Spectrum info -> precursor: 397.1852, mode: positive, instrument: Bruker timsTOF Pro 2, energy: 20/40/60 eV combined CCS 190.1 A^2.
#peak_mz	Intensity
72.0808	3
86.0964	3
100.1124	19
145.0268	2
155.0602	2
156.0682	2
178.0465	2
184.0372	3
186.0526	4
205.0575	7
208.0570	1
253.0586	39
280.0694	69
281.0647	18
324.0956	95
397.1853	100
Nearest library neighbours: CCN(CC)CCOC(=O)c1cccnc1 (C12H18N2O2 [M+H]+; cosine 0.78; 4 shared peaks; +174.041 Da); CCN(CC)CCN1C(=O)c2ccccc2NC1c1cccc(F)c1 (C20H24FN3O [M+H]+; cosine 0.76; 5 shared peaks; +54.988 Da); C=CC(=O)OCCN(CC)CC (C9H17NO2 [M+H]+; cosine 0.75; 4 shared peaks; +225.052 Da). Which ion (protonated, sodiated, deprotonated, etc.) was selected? [M+H]+. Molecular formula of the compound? C19H23F3N4O2. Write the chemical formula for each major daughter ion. 324.0956 C15H13F3N3O2+, 280.0694 C13H9F3N3O+, 253.0586 C12H8F3N2O+, 205.0575 C11H7F2N2+, 100.1124 C6H14N+. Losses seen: C4H11N (diethylamine) to 324.0956. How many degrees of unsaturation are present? 9. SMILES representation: c1(=O)cc(C)n(-c2ccccc2C(F)(F)F)nc1C(=O)NCCN(CC)CC.
